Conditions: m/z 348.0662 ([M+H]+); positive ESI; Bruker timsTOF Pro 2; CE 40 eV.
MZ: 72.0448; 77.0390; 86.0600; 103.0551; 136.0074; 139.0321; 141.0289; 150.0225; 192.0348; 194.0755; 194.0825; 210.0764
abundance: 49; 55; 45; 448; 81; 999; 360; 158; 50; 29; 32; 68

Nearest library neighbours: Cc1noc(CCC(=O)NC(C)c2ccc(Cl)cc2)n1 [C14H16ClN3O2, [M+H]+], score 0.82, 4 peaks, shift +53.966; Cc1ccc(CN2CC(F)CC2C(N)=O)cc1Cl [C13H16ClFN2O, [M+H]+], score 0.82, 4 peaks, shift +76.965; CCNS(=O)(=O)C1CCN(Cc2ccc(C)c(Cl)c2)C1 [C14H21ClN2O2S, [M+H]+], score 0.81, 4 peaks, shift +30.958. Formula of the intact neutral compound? C14H18ClNO5S. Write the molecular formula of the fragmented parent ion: C14H19ClNO5S+. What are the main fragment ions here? 150.0225 C4H8NO3S+, 139.0321 C8H8Cl+, 136.0074 C3H6NO3S+, 103.0551 C8H7+, 86.0600 C4H8NO+, 77.0390 C6H5+, 72.0448 C3H6NO+. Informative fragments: 77.0390 = phenyl. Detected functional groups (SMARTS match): carboxylic acid, amide, sulfone, benzene ring, aryl chloride. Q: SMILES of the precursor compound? CC(c1ccc(Cl)cc1)N(C)C(=O)CS(=O)(=O)C(C)C(=O)O.
